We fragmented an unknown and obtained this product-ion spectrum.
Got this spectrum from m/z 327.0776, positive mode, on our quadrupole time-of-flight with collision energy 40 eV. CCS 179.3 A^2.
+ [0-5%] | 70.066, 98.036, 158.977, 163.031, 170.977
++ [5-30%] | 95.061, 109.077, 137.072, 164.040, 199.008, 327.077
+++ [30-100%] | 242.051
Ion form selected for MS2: [M+H]+. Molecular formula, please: C14H16Cl2N4O. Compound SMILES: O=c1nc(CN2CCC(c3ccc(Cl)cc3Cl)CC2)[nH][nH]1. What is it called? 5-{[4-(2,4-dichlorophenyl)piperidin-1-yl]methyl}-2,3-dihydro-1H-1,2,4-triazol-3-one.
